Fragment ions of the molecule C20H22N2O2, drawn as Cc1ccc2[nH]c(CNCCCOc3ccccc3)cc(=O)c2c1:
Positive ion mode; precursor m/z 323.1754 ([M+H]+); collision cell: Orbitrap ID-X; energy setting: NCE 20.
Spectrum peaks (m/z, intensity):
{160.0754, 5};{172.0755, 9};{190.0860, 3};{323.1757, 100}
